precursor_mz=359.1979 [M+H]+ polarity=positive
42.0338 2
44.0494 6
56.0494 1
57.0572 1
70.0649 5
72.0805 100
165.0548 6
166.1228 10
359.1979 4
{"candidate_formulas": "C21H22N6 (+0.1 ppm), C10H27FN8O3S (-1.3 ppm), C11H31N6O3PS (-2.7 ppm), C18H23FN6O (-3.1 ppm), C20H26N2O4 (+3.8 ppm); 29 CHNOPSFCl formulas within 5 ppm", "formula": "C20H26N2O4", "rdbe": "9", "smiles": "COc1ccc(C(=O)NCc2ccc(OCCN(C)C)cc2)cc1OC", "name": "Itopride", "instrument": "Orbitrap ID-X", "collision_energy": "NCE 20/30/60 merged"}
